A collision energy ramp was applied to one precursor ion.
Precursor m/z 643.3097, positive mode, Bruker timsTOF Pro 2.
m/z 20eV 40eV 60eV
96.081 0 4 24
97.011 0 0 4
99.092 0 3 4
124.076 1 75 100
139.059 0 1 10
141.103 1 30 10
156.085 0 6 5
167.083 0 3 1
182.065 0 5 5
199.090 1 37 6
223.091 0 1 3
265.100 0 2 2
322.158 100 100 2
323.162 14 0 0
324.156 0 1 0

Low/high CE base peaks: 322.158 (C16H24N3O2S+) / 124.076 (C7H10NO+).
{"adduct": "[2M+H]+", "fragments": "322.158 C16H24N3O2S+, 199.090 C9H15N2OS+, 141.103 C7H13N2O+, 139.059 C8H11S+, 124.076 C7H10NO+, 96.081 C6H10N+", "formula": "C16H23N3O2S", "smiles": "CC(CNC(=O)NC1CC(=O)N(C2CC2)C1)Cc1cccs1"}
